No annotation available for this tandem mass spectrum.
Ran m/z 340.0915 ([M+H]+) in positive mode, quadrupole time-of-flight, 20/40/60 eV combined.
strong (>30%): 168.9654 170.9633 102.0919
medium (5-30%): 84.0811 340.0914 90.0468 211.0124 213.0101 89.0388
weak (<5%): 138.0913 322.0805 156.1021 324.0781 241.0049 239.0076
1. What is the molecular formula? C16H22BrNO2
2. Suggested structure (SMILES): CCC(Cc1cccc(Br)c1)C(=O)N1CCC(O)CC1
